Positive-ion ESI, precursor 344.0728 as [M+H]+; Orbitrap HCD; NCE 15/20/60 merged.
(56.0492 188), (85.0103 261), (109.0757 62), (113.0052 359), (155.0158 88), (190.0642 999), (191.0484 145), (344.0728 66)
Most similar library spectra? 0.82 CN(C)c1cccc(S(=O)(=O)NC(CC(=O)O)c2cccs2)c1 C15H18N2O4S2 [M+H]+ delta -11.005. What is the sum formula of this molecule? C13H17N3O4S2. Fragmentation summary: 190.0642 C6H12N3O2S+, 155.0158 C7H7O2S+, 109.0757 C6H9N2+, 85.0103 C4H5S+. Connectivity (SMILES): Cc1nc(S(=O)(=O)NC(CC(=O)O)c2ccsc2)cn1CC.
